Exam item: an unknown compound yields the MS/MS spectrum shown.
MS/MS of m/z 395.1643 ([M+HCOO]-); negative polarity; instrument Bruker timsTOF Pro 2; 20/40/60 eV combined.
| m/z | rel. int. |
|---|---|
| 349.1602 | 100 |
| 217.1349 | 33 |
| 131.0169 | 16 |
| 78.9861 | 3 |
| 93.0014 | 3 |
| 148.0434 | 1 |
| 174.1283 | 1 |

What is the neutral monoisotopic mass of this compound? 350.1664
The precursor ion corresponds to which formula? C19H27N2O5S-
Which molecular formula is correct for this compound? C18H26N2O3S
Output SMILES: O=C(NC1CCCS(=O)(=O)C1)N1CCCCC1Cc1ccccc1
